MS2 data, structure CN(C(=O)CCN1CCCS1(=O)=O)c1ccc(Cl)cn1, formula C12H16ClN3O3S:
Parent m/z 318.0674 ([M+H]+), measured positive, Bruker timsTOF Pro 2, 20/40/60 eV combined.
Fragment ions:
70.066	31	C4H8N+
128.014	92	C8H2NO+
134.027	999	C4H8NO2S+
141.022	24	C6H6ClN2+
143.037	715	C6H8ClN2+
176.038	27	C6H10NO3S+
197.048	186	C9H10ClN2O+
318.068	98	C12H17ClN3O3S+
Collision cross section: 163.9
